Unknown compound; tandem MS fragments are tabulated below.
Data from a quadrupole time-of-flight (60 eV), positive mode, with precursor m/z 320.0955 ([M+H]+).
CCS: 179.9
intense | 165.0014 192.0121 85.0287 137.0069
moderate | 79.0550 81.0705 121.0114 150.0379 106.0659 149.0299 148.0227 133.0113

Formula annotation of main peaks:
192.0121 C9H6NO2S+, 85.0287 C4H5O2+, 79.0550 C6H7+
Composition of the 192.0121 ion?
C9H6NO2S+
What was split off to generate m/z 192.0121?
C7H12O2
What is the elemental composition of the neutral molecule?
C16H17NO4S
Index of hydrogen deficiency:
9
Identify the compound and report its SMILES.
O=C(CCC1CCCO1)Nc1ccc2sc(C(=O)O)cc2c1
Give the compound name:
5-[3-(oxolan-2-yl)propanamido]-1-benzothiophene-2-carboxylic acid
